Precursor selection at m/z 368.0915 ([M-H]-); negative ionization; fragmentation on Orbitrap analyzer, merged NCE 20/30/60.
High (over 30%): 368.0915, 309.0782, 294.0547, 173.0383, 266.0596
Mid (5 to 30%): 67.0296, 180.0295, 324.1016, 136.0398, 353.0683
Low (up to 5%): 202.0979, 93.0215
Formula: C15H19N3O6S
Smiles: COc1cc(C(=O)O)cc(NS(=O)(=O)c2cnn(C(C)C)c2)c1OC
